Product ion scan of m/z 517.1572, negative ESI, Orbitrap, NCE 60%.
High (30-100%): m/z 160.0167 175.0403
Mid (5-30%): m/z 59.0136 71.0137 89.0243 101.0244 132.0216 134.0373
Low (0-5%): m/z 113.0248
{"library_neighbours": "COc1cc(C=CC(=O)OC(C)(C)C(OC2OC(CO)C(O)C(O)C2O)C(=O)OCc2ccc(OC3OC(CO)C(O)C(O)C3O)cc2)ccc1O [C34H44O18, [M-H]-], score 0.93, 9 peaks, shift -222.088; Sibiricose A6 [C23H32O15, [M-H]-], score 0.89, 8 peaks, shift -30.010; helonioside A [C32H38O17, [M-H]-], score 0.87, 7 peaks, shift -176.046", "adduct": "[M-H]-", "formula": "C22H30O14", "class": "Cinnamic acids and derivatives / Hydroxycinnamic acids and derivatives", "smiles": "COc1cc(C=CC(=O)OC2C(O)C(CO)OC2(CO)OC2OC(CO)C(O)C(O)C2O)ccc1O", "name": "Sibiricose A5", "reported_from": "Polygala tenuifolia, Polygala sibirica, Polygala arillata"}
